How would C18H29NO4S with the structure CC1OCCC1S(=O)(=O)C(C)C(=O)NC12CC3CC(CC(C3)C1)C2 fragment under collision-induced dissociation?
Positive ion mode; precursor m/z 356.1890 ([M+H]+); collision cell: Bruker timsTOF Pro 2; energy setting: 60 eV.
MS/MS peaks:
strong (>30%): 135.118 [C10H15+]
medium (5-30%): 77.040 79.056 [C6H7+] 91.055 93.071 [C7H9+] 107.086 [C8H11+]
weak (<5%): 81.071 [C6H9+]
